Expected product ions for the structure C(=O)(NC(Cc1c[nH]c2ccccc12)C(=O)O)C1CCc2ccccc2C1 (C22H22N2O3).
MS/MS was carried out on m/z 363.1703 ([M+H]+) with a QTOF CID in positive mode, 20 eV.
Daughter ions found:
(130.0656 6)
(131.0861 65)
(159.0913 58)
(187.0868 2)
(188.0715 91)
(205.0977 100)
(317.1658 45)
(345.1608 5)
(363.1705 21)
Ion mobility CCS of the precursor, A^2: 181.5
